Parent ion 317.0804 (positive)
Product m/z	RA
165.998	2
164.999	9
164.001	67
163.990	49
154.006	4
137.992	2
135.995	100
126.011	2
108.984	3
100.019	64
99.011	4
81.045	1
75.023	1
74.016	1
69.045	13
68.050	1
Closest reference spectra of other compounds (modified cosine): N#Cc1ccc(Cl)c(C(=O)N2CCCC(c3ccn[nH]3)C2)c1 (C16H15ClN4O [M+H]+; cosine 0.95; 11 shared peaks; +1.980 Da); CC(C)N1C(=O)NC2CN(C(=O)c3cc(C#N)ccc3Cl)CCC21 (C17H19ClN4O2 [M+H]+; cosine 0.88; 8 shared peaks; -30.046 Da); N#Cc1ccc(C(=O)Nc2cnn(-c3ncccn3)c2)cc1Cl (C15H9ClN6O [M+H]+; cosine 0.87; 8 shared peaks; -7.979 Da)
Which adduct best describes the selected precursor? [M+H]+
Which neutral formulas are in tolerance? C15H13ClN4O2 (+1.3 ppm), C10H18F2N2O3S2 (+1.4 ppm), C11H6F2N10 (-4.3 ppm), C18H11F3O2 (+6.4 ppm); 78 CHNOPSFCl formulas within 10 ppm
Deduce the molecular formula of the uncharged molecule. C15H13ClN4O2
Which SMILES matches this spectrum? N#Cc1ccc(Cl)c(C(=O)NC2CC(O)C2n2cccn2)c1
Instrument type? Bruker timsTOF Pro 2
CE: 60 eV
Collision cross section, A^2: 172.9
